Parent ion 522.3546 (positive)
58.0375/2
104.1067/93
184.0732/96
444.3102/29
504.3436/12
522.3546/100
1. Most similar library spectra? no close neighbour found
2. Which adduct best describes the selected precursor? [M]+
3. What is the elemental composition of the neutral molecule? C26H53NO7P+
4. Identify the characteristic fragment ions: 184.0732 = phosphocholine head group; 104.1067 = choline
5. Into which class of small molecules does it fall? Lipids and lipid-like molecules / Glycerophospholipids
6. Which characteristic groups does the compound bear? ester; alcohol; quaternary ammonium; phosphate; long alkyl chain
7. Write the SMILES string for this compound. CCCCCCCCC=CCCCCCCCC(=O)OCC(O)COP(=O)(O)OCC[N+](C)(C)C
8. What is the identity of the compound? 1-Oleoylglycerophosphocholine
9. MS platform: Orbitrap ID-X
10. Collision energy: 20% (normalized)
